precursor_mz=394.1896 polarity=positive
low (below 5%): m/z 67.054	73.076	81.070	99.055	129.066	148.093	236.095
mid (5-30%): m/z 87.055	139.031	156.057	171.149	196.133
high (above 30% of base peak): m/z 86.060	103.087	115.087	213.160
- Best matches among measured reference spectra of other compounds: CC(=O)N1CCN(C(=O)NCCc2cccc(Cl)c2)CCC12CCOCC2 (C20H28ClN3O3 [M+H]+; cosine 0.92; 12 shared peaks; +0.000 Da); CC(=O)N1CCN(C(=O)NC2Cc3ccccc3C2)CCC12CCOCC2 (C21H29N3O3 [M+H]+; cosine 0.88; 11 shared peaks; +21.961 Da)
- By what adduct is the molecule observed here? [M+H]+
- Formula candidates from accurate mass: C20H28ClN3O3 (+1.0 ppm), C15H31ClF3N3OS (-1.3 ppm), C14H30ClF2N3O5 (-4.8 ppm); 41 CHNOPSFCl formulas within 5 ppm
- Formula: C20H28ClN3O3
- Neutral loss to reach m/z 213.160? C9H8ClNO
- 2D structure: CC(=O)N1CCN(C(=O)NCCc2ccc(Cl)cc2)CCC12CCOCC2
- Instrument: Orbitrap ID-X
- Which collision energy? NCE 30
